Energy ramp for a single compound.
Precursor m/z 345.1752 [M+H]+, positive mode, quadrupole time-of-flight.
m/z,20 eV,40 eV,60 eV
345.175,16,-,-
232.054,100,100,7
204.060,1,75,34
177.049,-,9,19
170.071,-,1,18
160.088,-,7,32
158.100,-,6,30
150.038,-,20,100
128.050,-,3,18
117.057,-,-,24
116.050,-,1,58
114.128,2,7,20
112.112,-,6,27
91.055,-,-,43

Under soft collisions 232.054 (C11H10N3OS+) leads; under hard collisions 150.038 (C8H8NS+) leads.
- Fragment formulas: 232.054 C11H10N3OS+; 204.060 C10H10N3S+; 160.088 C9H10N3+; 158.100 C8H16NS+; 150.038 C8H8NS+; 114.128 C7H16N+; 112.112 C7H14N+; 91.055 C7H7+
- Neutral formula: C18H24N4OS
- Report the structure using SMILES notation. Cc1ccccc1-n1cnnc1SCC(=O)N1CC(C)CC(C)C1
